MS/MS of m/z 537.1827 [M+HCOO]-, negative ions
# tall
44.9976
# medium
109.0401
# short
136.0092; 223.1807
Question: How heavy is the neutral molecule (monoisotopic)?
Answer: 492.1865
Question: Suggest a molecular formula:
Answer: C23H32N4O4S2
Question: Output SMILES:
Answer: Cc1sc(-c2noc(C3CC3)n2)cc1S(=O)(=O)N1CCC(C(=O)NC2CCC(C)CC2)CC1
Question: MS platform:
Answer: Orbitrap ID-X
Question: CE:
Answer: 60% (normalized)
